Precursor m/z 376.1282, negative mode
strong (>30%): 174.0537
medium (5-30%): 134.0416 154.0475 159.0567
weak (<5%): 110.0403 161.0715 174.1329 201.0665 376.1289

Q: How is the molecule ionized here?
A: [M-H]-
Q: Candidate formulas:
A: C19H18F3N3O2 (+1.0 ppm), C22H20FN3S (-1.9 ppm), C14H27ClF2NO4P (+5.4 ppm), C12H23F4N5S2 (+6.3 ppm); 104 CHNOPSFCl formulas within 10 ppm
Q: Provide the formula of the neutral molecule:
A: C19H18F3N3O2
Q: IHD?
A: 11
Q: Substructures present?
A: amide, nitrile, benzene ring, pyridine, aryl fluoride
Q: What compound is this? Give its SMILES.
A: C(C(F)F)N(C(=O)CCc1c(C)[nH]c(=O)c(C#N)c1C)c1ccccc1F
Q: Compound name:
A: 3-(5-cyano-2,4-dimethyl-6-oxo-1,6-dihydropyridin-3-yl)-N-(2,2-difluoroethyl)-N-(2-fluorophenyl)propanamide
Q: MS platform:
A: Bruker timsTOF Pro 2
Q: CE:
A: 40 eV
Q: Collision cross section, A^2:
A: 176.9
